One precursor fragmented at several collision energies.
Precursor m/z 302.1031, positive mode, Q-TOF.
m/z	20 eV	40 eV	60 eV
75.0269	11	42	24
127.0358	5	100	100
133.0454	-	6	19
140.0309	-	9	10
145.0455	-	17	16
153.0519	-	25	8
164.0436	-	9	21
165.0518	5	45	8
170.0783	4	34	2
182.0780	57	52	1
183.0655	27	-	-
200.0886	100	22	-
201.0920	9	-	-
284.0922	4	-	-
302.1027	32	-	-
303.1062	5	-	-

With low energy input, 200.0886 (C10H12F2NO+) is the prominent product ion; with high energy input, 127.0358 (C7H5F2+) is.
Precursor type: [M+H]+
Formula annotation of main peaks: 200.0886 C10H12F2NO+, 182.0780 C10H10F2N+, 170.0783 C9H10F2N+, 165.0518 C10H7F2+, 164.0436 C10H6F2+, 153.0519 C9H7F2+, 145.0455 C7H7F2O+, 127.0358 C7H5F2+
Empirical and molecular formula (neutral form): C14H17F2NO2S
Canonical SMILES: CSC(C)C(=O)NC1CCOC1c1ccc(F)c(F)c1
